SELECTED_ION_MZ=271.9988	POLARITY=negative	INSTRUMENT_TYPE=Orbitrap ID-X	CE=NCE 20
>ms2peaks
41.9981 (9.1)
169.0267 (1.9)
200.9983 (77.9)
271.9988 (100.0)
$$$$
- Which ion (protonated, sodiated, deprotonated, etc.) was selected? [M-H]-
- Neutral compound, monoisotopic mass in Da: 273.0071
- Which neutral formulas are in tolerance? C7H5FN5O4P (-0.9 ppm), C8H7N3O6S (+1.9 ppm), C10H4N5O3P (+3.3 ppm), C11H6F3NO2S (-3.9 ppm); 21 CHNOPSFCl formulas within 5 ppm
- Formula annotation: C11H6F3NO2S
- Peak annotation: 200.9983 C9H4F3S-; 41.9981 CNO-
- So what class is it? Benzene and substituted derivatives / Trifluoromethylbenzenes
- Substructures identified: imide; thioether; benzene ring; trifluoromethyl
- What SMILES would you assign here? C1(=O)NC(=O)C(=Cc2cccc(C(F)(F)F)c2)S1
- Compound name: TCS-PIM-1-4a
